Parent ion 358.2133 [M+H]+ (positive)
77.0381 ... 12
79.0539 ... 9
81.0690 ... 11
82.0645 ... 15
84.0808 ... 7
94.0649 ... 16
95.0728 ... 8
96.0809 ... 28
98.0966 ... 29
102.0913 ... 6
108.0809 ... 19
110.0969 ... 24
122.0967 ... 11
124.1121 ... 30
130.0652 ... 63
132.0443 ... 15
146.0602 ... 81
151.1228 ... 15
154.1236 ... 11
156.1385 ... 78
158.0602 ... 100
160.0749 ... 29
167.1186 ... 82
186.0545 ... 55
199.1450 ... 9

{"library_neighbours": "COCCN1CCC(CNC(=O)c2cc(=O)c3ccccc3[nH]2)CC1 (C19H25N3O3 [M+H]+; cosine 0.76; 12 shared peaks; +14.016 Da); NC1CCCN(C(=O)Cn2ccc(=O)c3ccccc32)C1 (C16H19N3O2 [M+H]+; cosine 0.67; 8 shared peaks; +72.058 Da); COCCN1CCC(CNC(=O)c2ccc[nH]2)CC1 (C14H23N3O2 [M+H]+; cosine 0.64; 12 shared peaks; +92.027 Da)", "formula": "C20H27N3O3", "smiles": "COCCN1CCC(CNC(=O)Cn2ccc(=O)c3ccccc32)CC1", "instrument": "Bruker timsTOF Pro 2", "collision_energy": "60 eV", "ccs": "175.6"}
